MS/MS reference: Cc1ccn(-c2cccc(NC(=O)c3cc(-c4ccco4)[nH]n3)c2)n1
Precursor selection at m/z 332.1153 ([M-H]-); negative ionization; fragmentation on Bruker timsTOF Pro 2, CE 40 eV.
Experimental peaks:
mz,intensity
92.0139,1000
133.0411,414
196.0882,236
105.0448,129
157.0419,87
248.0818,53
155.0616,52
154.0543,29
Collision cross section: 188.4
